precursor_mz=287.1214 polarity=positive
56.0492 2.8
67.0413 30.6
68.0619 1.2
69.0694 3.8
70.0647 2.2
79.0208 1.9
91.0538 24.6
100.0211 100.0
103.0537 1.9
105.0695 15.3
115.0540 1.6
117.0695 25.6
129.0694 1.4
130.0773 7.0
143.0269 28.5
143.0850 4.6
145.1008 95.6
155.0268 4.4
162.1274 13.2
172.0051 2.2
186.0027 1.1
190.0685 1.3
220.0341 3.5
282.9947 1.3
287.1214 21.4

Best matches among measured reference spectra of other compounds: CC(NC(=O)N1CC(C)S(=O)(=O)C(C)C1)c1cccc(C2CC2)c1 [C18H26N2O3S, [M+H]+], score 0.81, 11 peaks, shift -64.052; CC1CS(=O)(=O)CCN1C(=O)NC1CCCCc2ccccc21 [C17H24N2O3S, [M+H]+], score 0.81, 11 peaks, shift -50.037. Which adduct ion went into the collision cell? [M+H-H2O]+. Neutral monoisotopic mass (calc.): 304.1245. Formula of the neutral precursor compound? C16H20N2O2S. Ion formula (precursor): C16H19N2OS+. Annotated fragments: 145.1008 C11H13+, 100.0211 C4H6NS+, 67.0413 C4H5N+. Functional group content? alcohol, urea, benzene ring, thiophene. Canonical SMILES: CC(O)(CCc1ccccc1)CNC(=O)Nc1cccs1. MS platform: Orbitrap ID-X. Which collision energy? merged NCE 20/30/60.
